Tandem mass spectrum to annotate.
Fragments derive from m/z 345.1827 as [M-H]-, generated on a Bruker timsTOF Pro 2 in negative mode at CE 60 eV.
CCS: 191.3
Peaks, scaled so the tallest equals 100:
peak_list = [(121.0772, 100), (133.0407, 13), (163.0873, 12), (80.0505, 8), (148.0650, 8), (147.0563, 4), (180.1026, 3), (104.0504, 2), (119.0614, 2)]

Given [M-H]-, one obtains M = 345.1827 + 1.0073 = 346.1900 Da.
39 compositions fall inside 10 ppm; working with C19H26N2O4 (+2.1 ppm; RDBE 8).
Which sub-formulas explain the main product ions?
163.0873 C9H11N2O-, loss of C10H14O3
148.0650 C8H8N2O-, loss of C11H17O3
147.0563 C8H7N2O-, loss of C11H18O3
121.0772 C7H9N2-, loss of C12H16O4
Candidate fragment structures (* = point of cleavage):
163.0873 *Nc1ccc(C)c(NC(C)=O)c1
121.0772 *Nc1ccc(C)c(N*)c1
Compound: CC(=O)Nc1cc(NC(=O)CC2(C(=O)O)CCCCCC2)ccc1C; Formula: C19H26N2O4
